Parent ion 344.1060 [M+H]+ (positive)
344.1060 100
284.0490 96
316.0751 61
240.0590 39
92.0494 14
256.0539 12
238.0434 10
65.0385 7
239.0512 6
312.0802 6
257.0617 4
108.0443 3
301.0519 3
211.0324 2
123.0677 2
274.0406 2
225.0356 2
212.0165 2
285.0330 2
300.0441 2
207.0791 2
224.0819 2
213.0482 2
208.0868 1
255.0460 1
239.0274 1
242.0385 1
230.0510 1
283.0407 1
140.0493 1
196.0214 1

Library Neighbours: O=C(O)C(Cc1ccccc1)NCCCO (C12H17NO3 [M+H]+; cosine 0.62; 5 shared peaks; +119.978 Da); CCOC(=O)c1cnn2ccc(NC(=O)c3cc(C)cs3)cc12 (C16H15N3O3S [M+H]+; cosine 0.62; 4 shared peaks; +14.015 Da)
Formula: C17H17N3O3S
Fragments: 316.0751 C15H14N3O3S+, 312.0802 C16H14N3O2S+, 284.0490 C14H10N3O2S+, 256.0539 C13H10N3OS+, 240.0590 C13H10N3S+, 238.0434 C13H8N3S+, 92.0494 C6H6N+, 65.0385 C5H5+
Groups: ester, methoxy, aniline nitrogen, benzene ring, thiophene, pyrimidine
Smiles: c1ccc(Nc2ncnc3sc(C(=O)OCC)c(C)c23)c(OC)c1
Instrument: Orbitrap ID-X, MSn scans merged into one pseudo-MS2
Collision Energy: merged NCE 20/40/45/60
